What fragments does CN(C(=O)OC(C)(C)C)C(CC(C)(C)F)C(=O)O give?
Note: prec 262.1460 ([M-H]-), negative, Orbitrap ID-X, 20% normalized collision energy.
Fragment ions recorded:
m/z: 262.146, intensity: 360 | m/z: 242.140, intensity: 381 | m/z: 188.072, intensity: 999 | m/z: 186.076, intensity: 26 | m/z: 168.066, intensity: 420 | m/z: 142.087, intensity: 27 | m/z: 124.077, intensity: 36 | m/z: 96.082, intensity: 42
